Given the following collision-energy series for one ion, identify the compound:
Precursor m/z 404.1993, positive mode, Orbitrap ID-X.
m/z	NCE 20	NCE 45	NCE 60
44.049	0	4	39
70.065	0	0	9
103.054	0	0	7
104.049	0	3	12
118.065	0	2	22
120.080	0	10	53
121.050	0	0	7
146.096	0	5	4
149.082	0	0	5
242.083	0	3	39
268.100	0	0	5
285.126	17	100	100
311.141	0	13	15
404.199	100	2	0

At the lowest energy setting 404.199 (C22H23FN7+) is the base peak; at the highest, 285.126 (C14H14FN6+) is.
Q: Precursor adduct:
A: [M+H]+
Q: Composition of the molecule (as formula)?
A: C22H22FN7
Q: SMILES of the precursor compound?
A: Cn1ncc2c(N3CCN(c4ccccc4)CC3)nc(Nc3cccc(F)c3)nc21
